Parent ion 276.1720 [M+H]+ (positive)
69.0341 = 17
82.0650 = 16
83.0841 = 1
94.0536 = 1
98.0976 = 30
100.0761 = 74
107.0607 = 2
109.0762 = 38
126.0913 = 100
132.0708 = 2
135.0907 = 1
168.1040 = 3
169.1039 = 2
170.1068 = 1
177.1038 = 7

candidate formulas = C13H26NO3P (-1.1 ppm), C15H21N3O2 (+4.9 ppm), C20H21N (-9.7 ppm); 11 CHNOPSFCl formulas within 10 ppm
formula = C15H21N3O2
fragments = 126.0913 C7H12NO+; 109.0762 C6H9N2+; 100.0761 C5H10NO+; 98.0976 C6H12N+; 69.0341 C4H5O+
name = N-methyl-3-(2-oxopiperidin-1-yl)-N-(pyridin-2-yl)butanamide
smiles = CC(CC(=O)N(C)c1ccccn1)N1CCCCC1=O
instrument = Bruker timsTOF Pro 2
collision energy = 40 eV
ccs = 229.2
